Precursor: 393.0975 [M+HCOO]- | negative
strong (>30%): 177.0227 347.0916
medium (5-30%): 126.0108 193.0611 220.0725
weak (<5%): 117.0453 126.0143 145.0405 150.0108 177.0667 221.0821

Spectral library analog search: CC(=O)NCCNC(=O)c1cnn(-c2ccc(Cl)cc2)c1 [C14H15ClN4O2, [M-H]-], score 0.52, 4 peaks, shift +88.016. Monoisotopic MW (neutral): 348.0989. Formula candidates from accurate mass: C16H17ClN4O3 (+1.1 ppm), C11H26Cl2N4S2 (+4.9 ppm), C9H19F2N4O6P (-5.0 ppm), C11H23ClFN2O5P (-6.9 ppm); 105 CHNOPSFCl formulas within 10 ppm. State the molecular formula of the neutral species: C16H17ClN4O3. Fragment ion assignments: 347.0916 C16H16ClN4O3-; 220.0725 C10H10N3O3-; 177.0227 C9H6ClN2-. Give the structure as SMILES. COC1CC(C(N)=O)N(C(=O)c2cnn(-c3ccc(Cl)cc3)c2)C1. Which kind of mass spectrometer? Bruker timsTOF Pro 2. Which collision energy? stepped 20/40/60 eV. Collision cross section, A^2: 189.6.
